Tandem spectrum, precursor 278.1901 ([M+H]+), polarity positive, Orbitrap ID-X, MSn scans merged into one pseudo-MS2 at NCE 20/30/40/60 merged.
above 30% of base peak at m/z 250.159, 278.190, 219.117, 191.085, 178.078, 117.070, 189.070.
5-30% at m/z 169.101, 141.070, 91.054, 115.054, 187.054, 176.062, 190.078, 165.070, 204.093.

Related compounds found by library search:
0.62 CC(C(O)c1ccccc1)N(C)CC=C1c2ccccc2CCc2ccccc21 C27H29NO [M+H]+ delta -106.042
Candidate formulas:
C10H21F2N7 (+0.6 ppm), C20H23N (-0.8 ppm), C12H27N3O2S (+1.5 ppm), C17H24FNO (-4.9 ppm)
MolecularFormula:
C20H23N
Which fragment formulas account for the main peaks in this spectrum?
250.159 C18H20N+; 219.117 C17H15+; 191.085 C15H11+; 178.078 C14H10+; 117.070 C9H9+
Can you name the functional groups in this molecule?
secondary amine; benzene ring
What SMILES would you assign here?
CNCCCC12CCC(c3ccccc31)c1ccccc12
What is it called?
maprotiline
